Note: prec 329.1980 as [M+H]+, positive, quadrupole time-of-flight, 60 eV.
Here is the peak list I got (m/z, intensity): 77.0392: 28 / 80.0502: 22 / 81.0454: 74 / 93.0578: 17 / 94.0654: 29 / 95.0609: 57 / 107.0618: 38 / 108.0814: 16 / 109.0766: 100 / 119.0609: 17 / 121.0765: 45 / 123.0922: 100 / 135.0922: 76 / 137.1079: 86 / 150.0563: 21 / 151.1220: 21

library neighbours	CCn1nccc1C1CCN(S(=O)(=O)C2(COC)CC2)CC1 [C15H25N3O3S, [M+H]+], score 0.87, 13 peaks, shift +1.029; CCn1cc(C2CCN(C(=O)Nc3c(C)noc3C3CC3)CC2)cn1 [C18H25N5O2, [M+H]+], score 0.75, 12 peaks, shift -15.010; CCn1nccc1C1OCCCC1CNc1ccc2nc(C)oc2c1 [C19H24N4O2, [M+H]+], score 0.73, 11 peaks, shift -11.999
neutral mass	328.1899
candidate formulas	C18H24N4O2 (+2.4 ppm), C16H29N2O3P (-2.6 ppm), C15H25F5N2 (-9.3 ppm); 30 CHNOPSFCl formulas within 10 ppm
formula	C18H24N4O2
fragments	137.1079 C8H13N2+, 135.0922 C8H11N2+, 123.0922 C7H11N2+, 109.0766 C6H9N2+, 81.0454 C4H5N2+
rdbe	9
smiles	CCn1nccc1C1CCN(C(=O)c2noc3c2CCCC3)CC1
